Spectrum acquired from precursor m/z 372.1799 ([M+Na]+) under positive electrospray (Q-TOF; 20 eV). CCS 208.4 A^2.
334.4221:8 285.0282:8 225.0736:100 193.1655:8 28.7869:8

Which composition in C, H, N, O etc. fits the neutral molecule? C20H23N5O
Structure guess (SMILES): CC(C)c1nnc2ccc(NC(=O)N(C)C3CCc4ccccc43)cn12
What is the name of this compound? 1-(2,3-dihydro-1H-inden-1-yl)-1-methyl-3-[3-(propan-2-yl)-[1,2,4]triazolo[4,3-a]pyridin-6-yl]urea
